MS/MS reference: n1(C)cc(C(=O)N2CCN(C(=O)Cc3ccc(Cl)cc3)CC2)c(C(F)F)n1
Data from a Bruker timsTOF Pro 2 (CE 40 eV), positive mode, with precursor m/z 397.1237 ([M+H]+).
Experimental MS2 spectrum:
dominant [over 30%]:
159.037
intermediate [5 to 30%]:
141.046, 125.016, 222.067, 205.109, 176.083
minor [up to 5%]:
225.116, 222.074, 123.057, 84.068, 162.067, 190.086, 139.030
CCS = 186.7
